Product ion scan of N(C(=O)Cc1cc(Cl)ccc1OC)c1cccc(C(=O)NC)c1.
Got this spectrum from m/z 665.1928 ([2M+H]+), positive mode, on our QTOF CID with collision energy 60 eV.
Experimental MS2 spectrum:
94.0653   17, 120.0451   8, 151.0874   100, 155.0267   55, 302.0582   43
Ion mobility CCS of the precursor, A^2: 240.1
